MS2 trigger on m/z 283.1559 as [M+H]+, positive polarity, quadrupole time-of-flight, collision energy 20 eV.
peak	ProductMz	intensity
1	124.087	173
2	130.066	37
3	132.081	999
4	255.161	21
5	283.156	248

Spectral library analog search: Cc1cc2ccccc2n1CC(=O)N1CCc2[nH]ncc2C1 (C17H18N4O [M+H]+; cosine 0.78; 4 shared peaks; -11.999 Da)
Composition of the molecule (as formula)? C16H18N4O
Write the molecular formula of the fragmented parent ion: C16H19N4O+
Assign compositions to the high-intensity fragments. 132.081 C9H10N+; 130.066 C9H8N+; 124.087 C6H10N3+
Double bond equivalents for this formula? 10
2D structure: O=C(C1Cc2ccccc2CN1)N1CCc2[nH]ncc2C1
